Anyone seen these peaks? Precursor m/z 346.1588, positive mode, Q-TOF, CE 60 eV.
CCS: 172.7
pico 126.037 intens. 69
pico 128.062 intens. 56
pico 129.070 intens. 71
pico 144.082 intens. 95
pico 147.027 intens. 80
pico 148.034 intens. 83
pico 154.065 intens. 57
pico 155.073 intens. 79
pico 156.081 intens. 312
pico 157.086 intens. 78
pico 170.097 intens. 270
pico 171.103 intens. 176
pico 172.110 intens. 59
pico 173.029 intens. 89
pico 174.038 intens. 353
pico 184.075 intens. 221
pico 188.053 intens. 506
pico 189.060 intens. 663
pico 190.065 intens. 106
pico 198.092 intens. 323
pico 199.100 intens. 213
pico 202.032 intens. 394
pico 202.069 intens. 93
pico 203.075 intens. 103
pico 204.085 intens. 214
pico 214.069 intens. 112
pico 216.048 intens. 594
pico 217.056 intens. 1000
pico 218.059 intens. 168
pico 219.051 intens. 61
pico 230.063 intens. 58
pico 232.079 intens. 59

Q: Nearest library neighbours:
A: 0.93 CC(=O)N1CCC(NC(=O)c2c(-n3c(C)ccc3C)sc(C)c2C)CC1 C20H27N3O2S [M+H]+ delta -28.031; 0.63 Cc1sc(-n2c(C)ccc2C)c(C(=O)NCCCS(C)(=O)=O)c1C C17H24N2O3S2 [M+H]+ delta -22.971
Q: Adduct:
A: [M+H]+
Q: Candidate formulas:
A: C18H23N3O2S (+1.2 ppm), C10H19N9O5 (+1.8 ppm), C20H24ClNO2 (+5.7 ppm); 58 CHNOPSFCl formulas within 10 ppm
Q: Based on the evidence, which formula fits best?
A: C18H23N3O2S
Q: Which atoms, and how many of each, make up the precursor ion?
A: C18H24N3O2S+
Q: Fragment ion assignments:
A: 217.056 C12H11NOS+, 216.048 C12H10NOS+, 214.069 C13H12NS+, 204.085 C12H14NS+, 202.032 C11H8NOS+, 189.060 C11H11NS+, 188.053 C11H10NS+, 174.038 C10H8NS+
Q: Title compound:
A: 1-[2-(2,5-dimethyl-1H-pyrrol-1-yl)-4,5-dimethylthiophene-3-carbonyl]-1,4-diazepan-5-one
Q: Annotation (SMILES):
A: C1CN(C(=O)c2c(-n3c(C)ccc3C)sc(C)c2C)CCNC1=O
